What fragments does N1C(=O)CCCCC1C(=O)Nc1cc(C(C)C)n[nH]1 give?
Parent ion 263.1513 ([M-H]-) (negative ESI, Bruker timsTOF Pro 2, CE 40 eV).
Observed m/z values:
+++ >30%: 124.0877; 150.0672 | ++ 5-30%: 110.0612; 82.0664; 135.0432 | + <5%: 80.0507; 263.1509; 134.0356; 247.1200; 138.0559; 109.0648
